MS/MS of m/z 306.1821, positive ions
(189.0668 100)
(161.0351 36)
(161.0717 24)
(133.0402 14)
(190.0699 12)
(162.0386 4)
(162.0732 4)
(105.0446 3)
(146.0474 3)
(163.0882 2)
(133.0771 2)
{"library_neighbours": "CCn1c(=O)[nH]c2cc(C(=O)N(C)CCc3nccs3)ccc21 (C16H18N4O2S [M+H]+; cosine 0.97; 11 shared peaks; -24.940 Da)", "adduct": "[M+H]+", "candidate_formulas": "C16H23N3O3 (+2.9 ppm), C15H28ClNO3 (-3.1 ppm), C14H25F2N3S (+3.6 ppm), C10H24N7O2P (+6.3 ppm), C13H24F5NO (-9.8 ppm); 16 CHNOPSFCl formulas within 10 ppm", "formula": "C16H23N3O3", "smiles": "CCC(O)CN(CC)C(=O)c1ccc2c(c1)[nH]c(=O)n2CC", "name": "N,1-diethyl-N-(2-hydroxybutyl)-2-oxo-2,3-dihydro-1H-1,3-benzodiazole-5-carboxamide", "instrument": "Bruker timsTOF Pro 2", "collision_energy": "40 eV", "ccs": "177.1"}
